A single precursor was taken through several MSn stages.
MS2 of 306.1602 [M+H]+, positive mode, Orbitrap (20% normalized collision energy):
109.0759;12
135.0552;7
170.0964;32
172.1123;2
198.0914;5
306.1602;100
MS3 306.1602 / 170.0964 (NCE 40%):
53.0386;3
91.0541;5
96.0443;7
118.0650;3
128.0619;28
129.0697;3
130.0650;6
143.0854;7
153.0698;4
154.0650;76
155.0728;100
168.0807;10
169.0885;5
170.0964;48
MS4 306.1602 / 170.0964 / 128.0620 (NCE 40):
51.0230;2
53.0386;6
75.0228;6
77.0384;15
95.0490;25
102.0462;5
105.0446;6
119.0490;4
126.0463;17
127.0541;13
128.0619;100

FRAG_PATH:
C19H20N3O+, minus C7H8N2O gives C12H12N+, minus C2H4N gives C10H8+
1. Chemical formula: C19H19N3O
2. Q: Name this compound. 2-[1-(4-METHYLPHENYL)-1H-PYRROL-2-YL]-N-[(PYRIDIN-4-YL)METHYL]ACETAMIDE
3. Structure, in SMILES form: Cc1ccc(-n2cccc2CC(=O)NCc2ccncc2)cc1
